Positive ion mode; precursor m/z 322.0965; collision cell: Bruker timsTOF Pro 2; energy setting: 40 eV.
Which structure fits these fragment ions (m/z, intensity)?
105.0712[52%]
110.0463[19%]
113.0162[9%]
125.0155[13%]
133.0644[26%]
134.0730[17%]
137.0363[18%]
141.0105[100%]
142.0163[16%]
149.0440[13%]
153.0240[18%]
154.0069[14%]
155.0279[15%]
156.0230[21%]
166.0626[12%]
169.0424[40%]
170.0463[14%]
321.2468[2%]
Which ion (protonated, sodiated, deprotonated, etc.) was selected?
[M+H]+
So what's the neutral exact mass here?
321.0880
Determine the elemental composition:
C15H16ClN3O3
What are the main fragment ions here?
169.0424 C9H10ClO+; 156.0230 C7H7ClNO+; 155.0279 C8H8ClO+; 154.0069 C7H5ClNO+; 141.0105 C7H6ClO+; 125.0155 C7H6Cl+; 113.0162 C6H6Cl+; 105.0712 C8H9+
Which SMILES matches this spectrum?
CCOc1cc(Cl)ccc1CNC(=O)c1ccc(=O)n(C)n1
Record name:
N-[(4-chloro-2-ethoxyphenyl)methyl]-1-methyl-6-oxo-1,6-dihydropyridazine-3-carboxamide
